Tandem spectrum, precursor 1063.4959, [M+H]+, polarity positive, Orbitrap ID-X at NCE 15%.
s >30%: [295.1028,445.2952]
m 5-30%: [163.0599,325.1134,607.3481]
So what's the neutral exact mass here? 1062.4883
From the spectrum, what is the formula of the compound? C50H78O24
Major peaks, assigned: 607.3481 C33H51O10+, 445.2952 C27H41O5+, 325.1134 C12H21O10+, 163.0599 C6H11O5+
Calc. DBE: 12
Compound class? Lipids and lipid-like molecules > Steroids and steroid derivatives > Steroidal glycosides
Predicted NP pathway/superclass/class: Terpenoids; Steroids
Functional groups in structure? ketone, alcohol, glycoside, steroid-type tetracycle
Canonical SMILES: CC1CCC2(OC1)OC1CC3C4CCC5CC(OC6OC(CO)C(OC7OC(CO)C(O)C(OC8OCC(O)C(O)C8O)C7OC7OC(CO)C(O)C(O)C7O)C(O)C6O)C(O)CC5(C)C4=CC(=O)C3(C)C1C2C
Which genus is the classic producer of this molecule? Hosta
